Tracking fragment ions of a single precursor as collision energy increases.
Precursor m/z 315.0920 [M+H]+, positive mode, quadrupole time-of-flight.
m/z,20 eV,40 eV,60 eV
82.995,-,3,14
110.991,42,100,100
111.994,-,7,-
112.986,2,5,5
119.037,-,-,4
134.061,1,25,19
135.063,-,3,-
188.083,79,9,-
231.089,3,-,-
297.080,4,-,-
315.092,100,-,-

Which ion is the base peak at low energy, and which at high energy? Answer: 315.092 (C15H15N4O2S+) and 110.991 (C5H3OS+), respectively.
FRAGMENTS	188.083 C10H10N3O+, 110.991 C5H3OS+, 82.995 C4H3S+
FORMULA	C15H14N4O2S
SMILES	COc1ccc(-c2nc(CNC(=O)c3cccs3)n[nH]2)cc1
NAME	N-{[5-(4-methoxyphenyl)-1H-1,2,4-triazol-3-yl]methyl}thiophene-2-carboxamide
